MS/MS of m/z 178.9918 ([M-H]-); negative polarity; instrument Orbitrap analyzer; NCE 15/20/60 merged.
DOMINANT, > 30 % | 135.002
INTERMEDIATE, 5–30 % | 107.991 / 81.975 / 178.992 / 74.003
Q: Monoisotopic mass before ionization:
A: 179.9993
Q: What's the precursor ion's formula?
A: C7H3N2O2S-
Q: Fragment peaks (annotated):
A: 135.002 C6H3N2S-
Q: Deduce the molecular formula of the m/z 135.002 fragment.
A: C6H3N2S-
Q: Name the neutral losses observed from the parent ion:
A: CO2 (carbon dioxide) to 135.002
Q: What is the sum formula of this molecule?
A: C7H4N2O2S
Q: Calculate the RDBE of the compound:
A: 7
Q: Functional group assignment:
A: carboxylic acid, thiophene, pyrimidine
Q: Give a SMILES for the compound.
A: O=C(O)c1ncnc2sccc12
Q: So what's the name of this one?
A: thieno[2,3-d]pyrimidine-4-carboxylic acid
